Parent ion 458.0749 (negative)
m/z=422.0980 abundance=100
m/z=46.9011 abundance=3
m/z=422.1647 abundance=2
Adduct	[M+Cl]-
Candidate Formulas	C20H12F3N7O (-0.1 ppm), C22H18FN3O3S (+0.5 ppm), C13H22Cl2F3N5O3 (+0.8 ppm), C10H27ClN7O3PS2 (+2.8 ppm), C19H16F3N3O5 (+3.1 ppm); 109 CHNOPSFCl formulas within 5 ppm
Formula	C22H18FN3O3S
Groups	amide; sulfone; benzene ring; imidazole; aryl fluoride
Smiles	Cc1ccc(S(C)(=O)=O)cc1C(=O)Nc1ccc(-c2nc3c(F)cccc3[nH]2)cc1
Instrument	Orbitrap ID-X
Collision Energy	20% (normalized)
